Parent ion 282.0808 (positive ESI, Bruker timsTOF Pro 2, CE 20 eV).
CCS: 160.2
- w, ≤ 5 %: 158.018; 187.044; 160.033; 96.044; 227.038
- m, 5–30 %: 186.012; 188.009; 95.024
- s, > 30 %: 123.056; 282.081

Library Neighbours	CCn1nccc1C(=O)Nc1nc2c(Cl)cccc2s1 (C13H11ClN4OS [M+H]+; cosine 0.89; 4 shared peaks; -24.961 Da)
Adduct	[M+H]+
Candidate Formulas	C13H13ClFN3O (+1.4 ppm), C6H10ClF2N9 (+6.9 ppm), C10H19NO4S2 (-7.2 ppm), C7H16N5O3PS (+8.5 ppm); 33 CHNOPSFCl formulas within 10 ppm
Formula	C13H13ClFN3O
Fragments	186.012 C8H6ClFNO+, 123.056 C6H7N2O+, 95.024 C4H3N2O+
Groups	amide; benzene ring; pyrazole; aryl fluoride; aryl chloride
Smiles	CCn1cc(C(=O)N(C)c2ccc(F)c(Cl)c2)cn1
